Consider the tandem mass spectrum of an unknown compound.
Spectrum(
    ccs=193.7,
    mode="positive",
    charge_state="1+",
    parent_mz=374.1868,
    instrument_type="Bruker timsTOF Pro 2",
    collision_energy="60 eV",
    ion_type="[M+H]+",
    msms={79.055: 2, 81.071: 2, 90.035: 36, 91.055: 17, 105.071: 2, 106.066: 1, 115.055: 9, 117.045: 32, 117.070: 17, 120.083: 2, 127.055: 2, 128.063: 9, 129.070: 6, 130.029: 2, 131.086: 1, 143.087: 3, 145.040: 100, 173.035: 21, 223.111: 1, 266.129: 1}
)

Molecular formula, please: C23H23N3O2
Write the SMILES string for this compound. c1(=O)[nH]nc(C(=O)N2CC(c3ccccc3)C3CCCCC32)c2ccccc12
